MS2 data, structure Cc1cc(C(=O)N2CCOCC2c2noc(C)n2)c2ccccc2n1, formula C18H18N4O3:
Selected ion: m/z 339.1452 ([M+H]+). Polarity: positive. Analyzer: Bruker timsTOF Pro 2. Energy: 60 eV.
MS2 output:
(143.074,100) (142.066,39) (115.055,20) (101.040,8) (168.082,6) (140.050,6) (185.072,6) (197.108,5) (157.089,4) (128.050,4) (184.088,3) (159.093,3) (182.087,3) (170.091,3)
